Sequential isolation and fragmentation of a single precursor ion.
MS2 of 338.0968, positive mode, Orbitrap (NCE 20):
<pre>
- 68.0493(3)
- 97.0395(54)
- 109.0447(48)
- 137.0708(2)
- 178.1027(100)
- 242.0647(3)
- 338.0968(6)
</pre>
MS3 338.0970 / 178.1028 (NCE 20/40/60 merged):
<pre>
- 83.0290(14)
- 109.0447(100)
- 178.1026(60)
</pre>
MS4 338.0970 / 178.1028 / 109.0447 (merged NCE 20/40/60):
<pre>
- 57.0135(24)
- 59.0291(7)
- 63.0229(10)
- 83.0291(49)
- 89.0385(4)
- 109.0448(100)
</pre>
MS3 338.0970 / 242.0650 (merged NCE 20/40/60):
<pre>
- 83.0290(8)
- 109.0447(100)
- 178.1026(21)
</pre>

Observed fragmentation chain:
C15H17FN3O3S+, minus C4H4N2O gives C11H13FNO2S+
Adduct	[M+H]+
Formula	C15H16FN3O3S
Smiles	O=S(=O)(Cc1cccc(F)c1)N1CCC(Oc2cccnn2)C1
